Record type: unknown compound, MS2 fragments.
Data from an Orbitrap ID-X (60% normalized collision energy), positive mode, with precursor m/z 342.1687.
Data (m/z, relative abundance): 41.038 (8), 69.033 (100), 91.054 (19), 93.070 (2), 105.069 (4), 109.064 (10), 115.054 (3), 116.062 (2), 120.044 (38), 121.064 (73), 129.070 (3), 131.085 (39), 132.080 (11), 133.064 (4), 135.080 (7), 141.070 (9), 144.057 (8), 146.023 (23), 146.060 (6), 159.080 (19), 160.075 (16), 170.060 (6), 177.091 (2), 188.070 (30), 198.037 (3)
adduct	[M+H]+
formula	C20H23NO4
smiles	CCOC(=O)c1ccccc1NC(=O)CCCOc1ccccc1C
